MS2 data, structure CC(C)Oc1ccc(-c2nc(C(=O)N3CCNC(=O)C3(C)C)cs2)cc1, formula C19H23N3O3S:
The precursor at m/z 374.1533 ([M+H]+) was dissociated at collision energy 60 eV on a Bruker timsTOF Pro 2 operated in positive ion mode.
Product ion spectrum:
Short, ≤ 5 %	158.006
Medium, 5–30 %	112.076, 119.037, 125.006, 149.006, 246.061, 247.055
Tall, > 30 %	132.045, 176.017, 203.028, 204.012
CCS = 199.5
